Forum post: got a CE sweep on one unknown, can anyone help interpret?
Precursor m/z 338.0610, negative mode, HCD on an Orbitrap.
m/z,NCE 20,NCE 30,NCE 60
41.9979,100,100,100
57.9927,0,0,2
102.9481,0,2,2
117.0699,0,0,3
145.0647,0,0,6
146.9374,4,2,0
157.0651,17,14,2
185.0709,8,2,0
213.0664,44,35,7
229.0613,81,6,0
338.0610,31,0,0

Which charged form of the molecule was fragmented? [M-H]-. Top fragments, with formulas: 157.0651 C11H9O-; 41.9979 CNO-. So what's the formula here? C17H13N3O3S. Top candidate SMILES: Cc1ccc2c(C)c(C(=O)Nc3nonc3-c3cccs3)oc2c1.
